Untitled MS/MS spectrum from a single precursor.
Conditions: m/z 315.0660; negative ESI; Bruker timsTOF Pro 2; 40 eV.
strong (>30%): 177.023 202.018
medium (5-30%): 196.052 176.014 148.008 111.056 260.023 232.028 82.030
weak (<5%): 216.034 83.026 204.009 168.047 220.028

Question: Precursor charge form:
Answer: [M-H]-
Question: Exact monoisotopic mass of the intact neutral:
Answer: 316.0727
Question: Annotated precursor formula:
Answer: C15H12ClN4O2-
Question: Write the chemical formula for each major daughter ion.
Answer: 202.018 C10H5ClN3-; 196.052 C11H6N3O-; 177.023 C9H6ClN2-
Question: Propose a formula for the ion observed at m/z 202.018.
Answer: C10H5ClN3-
Question: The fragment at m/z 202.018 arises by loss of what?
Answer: C5H7NO2
Question: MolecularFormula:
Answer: C15H13ClN4O2
Question: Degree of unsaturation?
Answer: 11
Question: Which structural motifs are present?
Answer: amide; benzene ring; pyrazole; aryl chloride; alkyne
Question: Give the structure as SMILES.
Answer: C(#C)CNC(=O)CNC(=O)c1c[nH]nc1-c1cccc(Cl)c1
